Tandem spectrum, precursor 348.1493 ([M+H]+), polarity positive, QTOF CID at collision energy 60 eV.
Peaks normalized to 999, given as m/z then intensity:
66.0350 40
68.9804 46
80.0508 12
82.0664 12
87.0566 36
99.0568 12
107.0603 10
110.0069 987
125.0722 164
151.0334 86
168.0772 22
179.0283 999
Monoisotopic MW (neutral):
347.1416
Exercise: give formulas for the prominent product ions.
179.0283 C8H7N2OS+; 151.0334 C7H7N2S+; 125.0722 C6H9N2O+; 87.0566 C3H7N2O+; 66.0350 C4H4N+
m/z 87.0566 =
C3H7N2O+
Give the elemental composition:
C16H21N5O2S
Count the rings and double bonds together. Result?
9
Record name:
1-(1-{1,3-dimethyl-1H-thieno[2,3-c]pyrazole-5-carbonyl}piperidin-4-yl)imidazolidin-2-one
What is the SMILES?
Cc1nn(C)c2sc(C(=O)N3CCC(N4CCNC4=O)CC3)cc12
